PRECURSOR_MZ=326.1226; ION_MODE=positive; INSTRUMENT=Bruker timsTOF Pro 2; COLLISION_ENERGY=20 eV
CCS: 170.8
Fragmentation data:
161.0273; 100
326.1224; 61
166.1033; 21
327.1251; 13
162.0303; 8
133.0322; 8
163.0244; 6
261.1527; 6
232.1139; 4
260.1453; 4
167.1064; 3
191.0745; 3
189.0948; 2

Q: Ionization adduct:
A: [M+H]+
Q: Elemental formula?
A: C16H20FNO3S
Q: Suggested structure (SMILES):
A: N1(C(=O)CC2CCS(=O)(=O)C2)CCCc2c(F)ccc(C)c21
Q: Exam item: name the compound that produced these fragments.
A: 3-[2-(5-fluoro-8-methyl-1,2,3,4-tetrahydroquinolin-1-yl)-2-oxoethyl]-1lambda6-thiolane-1,1-dione
